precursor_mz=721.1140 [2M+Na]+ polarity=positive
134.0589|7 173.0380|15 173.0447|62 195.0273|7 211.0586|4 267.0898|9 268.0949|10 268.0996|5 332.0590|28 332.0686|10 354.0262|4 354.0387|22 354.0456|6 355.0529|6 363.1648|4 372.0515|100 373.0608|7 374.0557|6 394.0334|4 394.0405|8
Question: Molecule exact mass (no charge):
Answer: 349.0620
Question: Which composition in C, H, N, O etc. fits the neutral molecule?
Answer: C16H15NO6S
Question: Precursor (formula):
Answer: C32H30N2NaO12S2+
Question: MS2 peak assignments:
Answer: 372.0515 C16H15NNaO6S+, 134.0589 C8H8NO+
Question: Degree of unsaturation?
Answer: 10
Question: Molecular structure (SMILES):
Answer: C1COc2c(cccc2S(=O)(=O)Nc2cccc(C)c2C(=O)O)O1
Question: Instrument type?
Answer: Bruker timsTOF Pro 2
Question: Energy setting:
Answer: 60 eV
Question: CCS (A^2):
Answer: 255.7
